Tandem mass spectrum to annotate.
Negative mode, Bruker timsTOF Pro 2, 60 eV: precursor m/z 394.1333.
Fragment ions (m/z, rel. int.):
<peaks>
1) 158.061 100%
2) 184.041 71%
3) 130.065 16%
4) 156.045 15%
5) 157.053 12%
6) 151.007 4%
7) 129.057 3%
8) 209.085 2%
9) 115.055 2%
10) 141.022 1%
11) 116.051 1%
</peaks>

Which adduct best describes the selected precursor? [M-H]-
Which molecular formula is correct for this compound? C22H22ClN3O2
Propose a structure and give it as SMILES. O=C(Cc1cc2ccccc2[nH]c1=O)Nc1cc(Cl)ccc1N1CCCCC1
